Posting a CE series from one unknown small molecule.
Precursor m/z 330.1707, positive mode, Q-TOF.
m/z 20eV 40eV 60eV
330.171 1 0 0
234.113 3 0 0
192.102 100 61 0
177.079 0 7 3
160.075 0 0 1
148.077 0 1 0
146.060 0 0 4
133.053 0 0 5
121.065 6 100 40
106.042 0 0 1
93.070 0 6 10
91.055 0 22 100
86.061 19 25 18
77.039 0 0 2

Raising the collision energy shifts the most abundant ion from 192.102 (C11H14NO2+) to 91.055 (C7H7+).
ADDUCT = [M+H]+
FRAGMENTS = 192.102 C11H14NO2+, 121.065 C8H9O+, 93.070 C7H9+, 91.055 C7H7+, 86.061 C4H8NO+
FORMULA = C19H23NO4
SMILES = CCc1ccc(C2COCCN2C(=O)Cc2ccccc2OC)o1
NAME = 1-[3-(5-ethylfuran-2-yl)morpholin-4-yl]-2-(2-methoxyphenyl)ethan-1-one
